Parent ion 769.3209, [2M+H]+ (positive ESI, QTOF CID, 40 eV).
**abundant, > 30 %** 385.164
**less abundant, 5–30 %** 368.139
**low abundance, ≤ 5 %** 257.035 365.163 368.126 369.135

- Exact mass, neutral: 384.1573
- What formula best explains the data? C18H20F4N4O
- Which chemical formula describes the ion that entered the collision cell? C36H41F8N8O2+
- Anyone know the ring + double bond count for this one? 9
